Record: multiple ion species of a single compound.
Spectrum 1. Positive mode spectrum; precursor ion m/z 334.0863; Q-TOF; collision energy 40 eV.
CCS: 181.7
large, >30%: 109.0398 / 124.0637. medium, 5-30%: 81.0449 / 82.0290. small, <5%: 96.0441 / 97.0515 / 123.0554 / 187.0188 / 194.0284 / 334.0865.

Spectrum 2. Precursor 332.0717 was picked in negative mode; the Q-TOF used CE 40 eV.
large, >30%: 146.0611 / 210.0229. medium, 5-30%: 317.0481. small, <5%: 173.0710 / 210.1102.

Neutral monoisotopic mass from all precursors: 333.0790 from 334.0863 as [M+H]+, 333.0790 from 332.0717 as [M-H]-.
- MolecularFormula: C15H15N3O4S
- Fragment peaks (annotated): from the [M+H]+ precursor, 124.0637 C6H8N2O+, 123.0554 C6H7N2O+, 109.0398 C5H5N2O+, 81.0449 C4H5N2+
- Molecular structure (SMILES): COc1ccc(NS(=O)(=O)c2ccc3c(c2)CC(=O)N3C)cn1
